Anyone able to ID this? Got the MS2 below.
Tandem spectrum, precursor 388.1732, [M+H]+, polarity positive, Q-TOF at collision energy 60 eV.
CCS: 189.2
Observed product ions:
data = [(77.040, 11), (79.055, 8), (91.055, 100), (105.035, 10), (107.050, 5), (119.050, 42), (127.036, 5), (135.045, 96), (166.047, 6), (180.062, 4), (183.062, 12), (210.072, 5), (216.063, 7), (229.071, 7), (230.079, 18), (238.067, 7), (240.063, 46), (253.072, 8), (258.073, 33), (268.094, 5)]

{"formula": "C22H23F2NO3", "smiles": "O=C(c1ccccc1COC1CCOCC1)N1CCCc2cc(F)c(F)cc21"}
